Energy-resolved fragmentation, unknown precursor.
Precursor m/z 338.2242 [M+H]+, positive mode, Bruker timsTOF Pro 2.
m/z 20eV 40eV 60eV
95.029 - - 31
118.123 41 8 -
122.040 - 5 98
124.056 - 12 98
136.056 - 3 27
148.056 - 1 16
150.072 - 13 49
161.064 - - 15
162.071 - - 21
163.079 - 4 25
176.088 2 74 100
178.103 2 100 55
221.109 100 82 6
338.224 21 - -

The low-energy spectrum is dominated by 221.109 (C12H14FN2O+), the high-energy spectrum by 176.088 (C11H11FN+).
Q: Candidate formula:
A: C18H28FN3O2
Q: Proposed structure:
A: CC(C)CC(CO)NC(=O)NCC1CCN(c2ccc(F)cc2)C1
